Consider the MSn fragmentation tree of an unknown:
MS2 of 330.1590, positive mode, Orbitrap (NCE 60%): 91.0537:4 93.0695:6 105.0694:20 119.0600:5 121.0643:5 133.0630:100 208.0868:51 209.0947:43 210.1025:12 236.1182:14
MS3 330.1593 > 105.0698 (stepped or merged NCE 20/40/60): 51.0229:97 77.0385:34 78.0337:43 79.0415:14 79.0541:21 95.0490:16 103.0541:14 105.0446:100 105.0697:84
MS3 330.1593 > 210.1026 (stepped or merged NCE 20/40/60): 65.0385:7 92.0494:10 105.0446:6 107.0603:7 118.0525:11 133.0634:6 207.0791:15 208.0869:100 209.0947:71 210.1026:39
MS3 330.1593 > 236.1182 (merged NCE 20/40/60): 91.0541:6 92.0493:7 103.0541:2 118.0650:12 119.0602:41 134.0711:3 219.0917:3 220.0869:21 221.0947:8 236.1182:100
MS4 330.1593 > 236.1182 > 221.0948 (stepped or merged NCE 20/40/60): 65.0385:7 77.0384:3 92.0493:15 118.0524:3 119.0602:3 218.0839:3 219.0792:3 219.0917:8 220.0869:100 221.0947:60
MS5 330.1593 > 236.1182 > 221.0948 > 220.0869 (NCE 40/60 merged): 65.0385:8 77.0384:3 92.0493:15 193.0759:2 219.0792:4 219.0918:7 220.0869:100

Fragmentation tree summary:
C21H20N3O+ -(C13H11N3O)-> C8H9+
C21H20N3O+ -(C8H8O)-> C13H12N3+
C21H20N3O+ -(C6H6O)-> C15H14N3+ -(CH3)-> C14H11N3+ -(H)-> C14H10N3+
Which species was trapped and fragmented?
[M+H]+
Molecular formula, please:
C21H19N3O
SMILES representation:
c1ccc(Nc2nc3ccccc3n2CCOc2ccccc2)cc1
Identify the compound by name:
N-[1-(2-phenoxyethyl)-1H-benzimidazol-2-yl]-N-phenylamine
